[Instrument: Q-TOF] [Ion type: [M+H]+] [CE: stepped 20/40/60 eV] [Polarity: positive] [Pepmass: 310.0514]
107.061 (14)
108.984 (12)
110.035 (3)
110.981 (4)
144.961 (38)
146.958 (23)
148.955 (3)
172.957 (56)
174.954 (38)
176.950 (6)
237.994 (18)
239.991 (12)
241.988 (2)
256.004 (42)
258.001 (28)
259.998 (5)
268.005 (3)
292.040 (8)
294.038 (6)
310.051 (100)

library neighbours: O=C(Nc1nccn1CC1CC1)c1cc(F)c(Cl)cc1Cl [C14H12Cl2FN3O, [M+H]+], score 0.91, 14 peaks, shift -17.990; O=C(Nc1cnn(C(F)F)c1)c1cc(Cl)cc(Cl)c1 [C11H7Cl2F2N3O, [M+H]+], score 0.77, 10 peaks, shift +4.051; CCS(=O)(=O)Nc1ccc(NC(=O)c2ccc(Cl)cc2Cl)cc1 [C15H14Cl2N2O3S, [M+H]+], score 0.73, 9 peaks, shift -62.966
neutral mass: 309.0436
formula: C14H13Cl2N3O
precursor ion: C14H14Cl2N3O+
fragments: 256.004 C10H8Cl2N3O+, 172.957 C7H3Cl2O+, 144.961 C6H3Cl2+
smiles: c1cnc(NC(=O)c2ccc(Cl)c(Cl)c2)n1CC1CC1
